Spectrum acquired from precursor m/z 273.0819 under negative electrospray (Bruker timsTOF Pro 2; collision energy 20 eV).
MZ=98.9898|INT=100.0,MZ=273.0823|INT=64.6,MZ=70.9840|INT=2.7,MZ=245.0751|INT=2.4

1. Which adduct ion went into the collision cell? [M-H]-
2. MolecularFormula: C13H14N4OS
3. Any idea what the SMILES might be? O=C(NC1CC1)c1ccc(CSc2nnc[nH]2)cc1
